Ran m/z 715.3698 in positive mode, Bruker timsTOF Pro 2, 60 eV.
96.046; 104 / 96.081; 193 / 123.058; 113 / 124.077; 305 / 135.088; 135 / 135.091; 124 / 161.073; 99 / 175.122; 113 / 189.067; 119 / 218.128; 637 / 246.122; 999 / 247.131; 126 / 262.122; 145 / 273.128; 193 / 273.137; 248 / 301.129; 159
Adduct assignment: [2M+H]+. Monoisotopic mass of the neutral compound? 357.1801. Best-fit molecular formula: C18H23N5O3. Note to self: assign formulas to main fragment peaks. 161.073 C9H9N2O+; 124.077 C7H10NO+; 123.058 C6H7N2O+; 96.081 C6H10N+; 96.046 C5H6NO+. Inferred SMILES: Cc1cc(CNC(=O)C2CC(=O)N(C3CC3)C2c2cnn(C)c2C)on1.
